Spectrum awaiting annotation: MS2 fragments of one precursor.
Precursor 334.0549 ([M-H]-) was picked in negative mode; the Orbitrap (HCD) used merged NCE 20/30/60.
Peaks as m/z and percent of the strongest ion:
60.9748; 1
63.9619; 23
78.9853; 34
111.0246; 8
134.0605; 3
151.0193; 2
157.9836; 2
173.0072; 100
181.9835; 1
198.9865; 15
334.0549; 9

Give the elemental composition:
C16H14FNO4S
Top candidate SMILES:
CC(=O)c1cccc(NC(=O)CS(=O)(=O)c2ccc(F)cc2)c1
